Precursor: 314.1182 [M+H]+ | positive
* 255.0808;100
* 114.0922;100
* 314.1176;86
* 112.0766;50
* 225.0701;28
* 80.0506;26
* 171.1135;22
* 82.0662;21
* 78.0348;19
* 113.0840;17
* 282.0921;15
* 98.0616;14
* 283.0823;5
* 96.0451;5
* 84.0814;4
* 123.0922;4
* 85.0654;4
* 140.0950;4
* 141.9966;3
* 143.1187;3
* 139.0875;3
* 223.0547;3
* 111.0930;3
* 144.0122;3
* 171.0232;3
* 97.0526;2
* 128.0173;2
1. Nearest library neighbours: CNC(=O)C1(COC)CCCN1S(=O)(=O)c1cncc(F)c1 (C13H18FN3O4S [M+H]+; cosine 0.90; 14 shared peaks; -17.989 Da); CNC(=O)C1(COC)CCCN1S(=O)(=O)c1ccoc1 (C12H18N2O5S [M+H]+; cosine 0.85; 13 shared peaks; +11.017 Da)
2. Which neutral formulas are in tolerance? C11H24NO5PS (-1.1 ppm), C12H17FN5O2P (+1.7 ppm), C13H19N3O4S (+4.1 ppm), C12H18F3NO5 (-8.9 ppm); 46 CHNOPSFCl formulas within 10 ppm
3. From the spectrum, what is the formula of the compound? C13H19N3O4S
4. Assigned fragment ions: 255.0808 C11H15N2O3S+; 225.0701 C10H13N2O2S+; 114.0922 C6H12NO+; 112.0766 C6H10NO+; 80.0506 C5H6N+
5. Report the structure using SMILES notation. n1cccc(S(=O)(=O)N2CCCC2(COC)C(=O)NC)c1
6. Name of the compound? 2-(methoxymethyl)-N-methyl-1-(pyridine-3-sulfonyl)pyrrolidine-2-carboxamide
7. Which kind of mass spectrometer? Bruker timsTOF Pro 2
8. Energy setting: 20/40/60 eV combined
